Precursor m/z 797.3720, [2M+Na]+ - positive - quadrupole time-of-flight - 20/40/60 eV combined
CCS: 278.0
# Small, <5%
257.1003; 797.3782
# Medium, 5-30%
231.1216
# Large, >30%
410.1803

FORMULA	C19H25N5O4
FRAGMENTS	410.1803 C19H25N5NaO4+; 231.1216 C10H16N4NaO+
SMILES	COc1ccc(NC(=O)NC2CCCN(c3cc(C)nn3C)C2=O)cc1OC
